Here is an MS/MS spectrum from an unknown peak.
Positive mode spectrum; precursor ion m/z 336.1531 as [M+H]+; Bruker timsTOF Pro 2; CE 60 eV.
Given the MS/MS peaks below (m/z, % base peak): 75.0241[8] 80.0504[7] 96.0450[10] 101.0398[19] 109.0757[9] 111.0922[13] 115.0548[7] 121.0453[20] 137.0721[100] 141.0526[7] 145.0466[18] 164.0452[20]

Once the [M+H]+ adduct is accounted for, M = 336.1531 - 1.0073 = 335.1458 Da.
For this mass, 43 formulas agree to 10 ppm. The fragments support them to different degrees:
C15H24F2NO3P -1.1 ppm, 95%
C12H17N9O3 +1.2 ppm, 100%
C10H19F2N9S +1.8 ppm, 100%
C17H19F2N3O2 +3.8 ppm, 100%
C10H16F3N9O +8.5 ppm, 100%
Tie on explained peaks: C17H19F2N3O2 vs C12H17N9O3. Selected C17H19F2N3O2 at +3.8 ppm, RDBE 9.
Going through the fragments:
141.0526 C8H7F2+, loss of C9H13N3O2
121.0453 C8H6F+, loss of C9H14FN3O2
111.0922 C6H11N2+, loss of C11H9F2NO2
109.0757 C6H9N2+, loss of C11H11F2NO2
Fragments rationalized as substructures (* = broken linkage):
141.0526 *CC(*)c1cc(F)ccc1F
111.0922 *c1c(C)nn(C)c1C
109.0757 *c1c(C)nn(C)c1C
Record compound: 5-(2,5-difluorophenyl)-1-(1,3,5-trimethyl-1H-pyrazole-4-carbonyl)pyrrolidin-3-ol [C17H19F2N3O2] Cc1nn(C)c(C)c1C(=O)N1CC(O)CC1c1cc(F)ccc1F
